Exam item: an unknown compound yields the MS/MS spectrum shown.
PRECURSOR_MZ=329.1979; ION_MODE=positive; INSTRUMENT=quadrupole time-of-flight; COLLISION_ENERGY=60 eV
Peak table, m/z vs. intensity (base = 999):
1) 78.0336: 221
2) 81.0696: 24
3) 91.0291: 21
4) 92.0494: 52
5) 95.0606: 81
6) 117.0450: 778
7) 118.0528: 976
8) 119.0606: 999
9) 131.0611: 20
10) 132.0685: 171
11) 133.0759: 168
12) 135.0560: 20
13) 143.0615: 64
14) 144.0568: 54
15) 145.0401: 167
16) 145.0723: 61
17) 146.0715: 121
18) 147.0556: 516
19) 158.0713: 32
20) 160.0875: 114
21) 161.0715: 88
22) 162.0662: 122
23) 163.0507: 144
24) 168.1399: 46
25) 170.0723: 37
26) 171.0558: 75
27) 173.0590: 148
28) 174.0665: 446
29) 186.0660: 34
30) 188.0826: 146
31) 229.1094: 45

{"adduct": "[M+H]+", "formula": "C18H24N4O2", "groups": "amide; pyridine; piperazine; imidazole", "smiles": "CC(C)CCC(=O)N1CCN(C(=O)c2ccc3nccn3c2)CC1"}
